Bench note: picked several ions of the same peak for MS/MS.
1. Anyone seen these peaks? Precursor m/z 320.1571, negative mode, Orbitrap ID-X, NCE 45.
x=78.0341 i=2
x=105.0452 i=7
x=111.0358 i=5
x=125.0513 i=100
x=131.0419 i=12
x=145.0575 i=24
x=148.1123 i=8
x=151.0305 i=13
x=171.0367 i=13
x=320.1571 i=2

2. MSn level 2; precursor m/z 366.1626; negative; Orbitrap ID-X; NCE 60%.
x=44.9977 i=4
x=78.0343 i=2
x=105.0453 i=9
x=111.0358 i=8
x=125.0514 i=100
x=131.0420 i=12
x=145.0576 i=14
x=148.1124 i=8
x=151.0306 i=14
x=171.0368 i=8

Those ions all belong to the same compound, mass 321.1644 from 320.1571 as [M-H]-, 321.1644 from 366.1626 as [M+HCOO]-.
Composition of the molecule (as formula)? C17H21F2N3O. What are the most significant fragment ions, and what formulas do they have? from the [M+HCOO]- precursor, 148.1124 C10H14N-, 145.0576 C6H7F2N2-, 131.0420 C5H5F2N2-, 125.0514 C6H6FN2-, 105.0453 C6H5N2-. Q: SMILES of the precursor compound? CCC(C)c1ccc(NC(=O)Cn2nc(C(F)F)cc2C)cc1.
